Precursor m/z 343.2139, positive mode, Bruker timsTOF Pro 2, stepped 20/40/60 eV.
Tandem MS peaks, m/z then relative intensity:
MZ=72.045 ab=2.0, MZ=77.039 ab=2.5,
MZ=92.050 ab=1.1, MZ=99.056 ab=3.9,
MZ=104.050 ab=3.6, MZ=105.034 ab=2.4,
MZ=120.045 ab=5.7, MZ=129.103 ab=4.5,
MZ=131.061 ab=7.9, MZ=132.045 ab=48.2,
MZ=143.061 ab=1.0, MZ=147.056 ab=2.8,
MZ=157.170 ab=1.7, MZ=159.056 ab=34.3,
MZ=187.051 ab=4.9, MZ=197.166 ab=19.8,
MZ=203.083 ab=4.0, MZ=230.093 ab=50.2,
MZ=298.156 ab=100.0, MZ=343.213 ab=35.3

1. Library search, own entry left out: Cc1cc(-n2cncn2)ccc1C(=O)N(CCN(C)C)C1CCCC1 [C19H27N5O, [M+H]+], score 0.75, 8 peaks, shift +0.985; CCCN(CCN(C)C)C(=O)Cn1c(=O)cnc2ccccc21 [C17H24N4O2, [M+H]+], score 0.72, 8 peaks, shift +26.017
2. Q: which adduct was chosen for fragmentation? [M+H]+
3. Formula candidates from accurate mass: C11H28ClFN8O (+2.2 ppm), C19H26N4O2 (+3.1 ppm), C16H30N4O2S (-6.8 ppm), C12H31FN6S2 (+8.9 ppm); 32 CHNOPSFCl formulas within 10 ppm
4. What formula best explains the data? C19H26N4O2
5. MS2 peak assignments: 298.156 C17H20N3O2+, 230.093 C12H12N3O2+, 197.166 C11H21N2O+, 159.056 C9H7N2O+, 131.061 C8H7N2+
6. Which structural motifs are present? amide; tertiary amine; benzene ring
7. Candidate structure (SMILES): CN(C)CCN(C(=O)Cn1ncc(=O)c2ccccc21)C1CCCC1
